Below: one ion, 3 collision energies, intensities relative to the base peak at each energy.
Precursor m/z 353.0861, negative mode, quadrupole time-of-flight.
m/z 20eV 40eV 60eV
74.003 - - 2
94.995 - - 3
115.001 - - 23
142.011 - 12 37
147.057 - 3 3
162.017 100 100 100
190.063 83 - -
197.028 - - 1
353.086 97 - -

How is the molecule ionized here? [M-H]-. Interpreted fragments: 190.063 C9H8N3O2-; 162.017 C6H3F3NO-; 142.011 C6H2F2NO-. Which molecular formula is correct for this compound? C15H13F3N4O3. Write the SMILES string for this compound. NC(=O)c1ccc(C(=O)NCCOc2ccc(C(F)(F)F)cn2)nc1.
